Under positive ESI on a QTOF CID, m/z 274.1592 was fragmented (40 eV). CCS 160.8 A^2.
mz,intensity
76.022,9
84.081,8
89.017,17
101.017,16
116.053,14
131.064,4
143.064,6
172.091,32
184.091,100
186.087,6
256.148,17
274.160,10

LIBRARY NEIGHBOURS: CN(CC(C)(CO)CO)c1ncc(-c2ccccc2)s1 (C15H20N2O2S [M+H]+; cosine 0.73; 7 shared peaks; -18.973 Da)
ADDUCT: [M+H]+
CANDIDATE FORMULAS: C10H17F2N7 (+2.1 ppm), C12H23N3O2S (+3.0 ppm), C14H21F2NO2 (-7.7 ppm); 11 CHNOPSFCl formulas within 10 ppm
FORMULA: C12H23N3O2S
PRECURSOR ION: C12H24N3O2S+
NEUTRAL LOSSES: H2O (water) to 256.148
SMILES: CN(CC(C)(CO)CO)c1nc(C(C)(C)C)ns1
